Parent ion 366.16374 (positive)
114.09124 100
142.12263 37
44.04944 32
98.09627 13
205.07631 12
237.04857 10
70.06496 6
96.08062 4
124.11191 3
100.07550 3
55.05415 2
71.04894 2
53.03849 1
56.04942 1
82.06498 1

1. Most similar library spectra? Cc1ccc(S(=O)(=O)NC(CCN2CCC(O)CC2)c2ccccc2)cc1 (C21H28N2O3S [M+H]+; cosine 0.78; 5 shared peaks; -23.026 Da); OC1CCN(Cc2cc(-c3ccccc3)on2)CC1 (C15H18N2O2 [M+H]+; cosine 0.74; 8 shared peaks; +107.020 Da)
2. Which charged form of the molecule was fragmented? [M+H]+
3. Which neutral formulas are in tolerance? C21H23N3OS (+0.8 ppm), C13H24F5N3OS (+1.2 ppm), C20H25ClFNO2 (+1.9 ppm), C10H26ClF2N7OS (-3.1 ppm); 38 CHNOPSFCl formulas within 5 ppm
4. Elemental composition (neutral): C21H23N3OS
5. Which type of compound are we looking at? Benzothiazines / Phenothiazines
6. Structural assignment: N1(CCCN2c3ccccc3Sc3ccc(C#N)cc32)CCC(O)CC1
7. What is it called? periciazine
8. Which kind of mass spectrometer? Orbitrap ID-X
9. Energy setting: NCE 60
